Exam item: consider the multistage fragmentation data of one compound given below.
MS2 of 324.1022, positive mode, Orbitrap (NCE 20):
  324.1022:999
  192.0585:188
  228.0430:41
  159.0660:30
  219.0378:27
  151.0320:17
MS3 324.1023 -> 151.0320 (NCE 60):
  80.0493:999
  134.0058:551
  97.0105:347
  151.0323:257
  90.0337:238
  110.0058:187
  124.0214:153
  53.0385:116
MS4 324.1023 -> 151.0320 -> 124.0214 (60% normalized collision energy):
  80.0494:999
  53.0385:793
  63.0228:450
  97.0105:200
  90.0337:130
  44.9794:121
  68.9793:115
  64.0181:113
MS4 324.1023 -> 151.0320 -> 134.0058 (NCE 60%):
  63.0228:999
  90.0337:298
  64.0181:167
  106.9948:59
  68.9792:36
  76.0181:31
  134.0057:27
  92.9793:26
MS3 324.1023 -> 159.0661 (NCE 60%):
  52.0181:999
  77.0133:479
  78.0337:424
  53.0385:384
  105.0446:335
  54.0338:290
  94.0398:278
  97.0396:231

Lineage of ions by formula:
C15H14N7S+ -(C7H7N3S)-> C8H7N4+
1. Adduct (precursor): [M+H]+
2. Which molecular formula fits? C15H13N7S
3. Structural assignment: CN(c1ncnc2ccsc12)C1CN(c2nccnc2C#N)C1
